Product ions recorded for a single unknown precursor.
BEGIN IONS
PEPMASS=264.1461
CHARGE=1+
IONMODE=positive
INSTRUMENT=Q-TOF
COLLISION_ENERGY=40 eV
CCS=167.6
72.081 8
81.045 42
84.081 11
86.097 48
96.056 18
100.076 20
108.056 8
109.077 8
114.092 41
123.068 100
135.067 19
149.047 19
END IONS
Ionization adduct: [M+H]+
Write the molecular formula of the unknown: C12H17N5O2
Inferred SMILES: CC1CN(C)CC(c2nc(Cn3cccn3)no2)O1
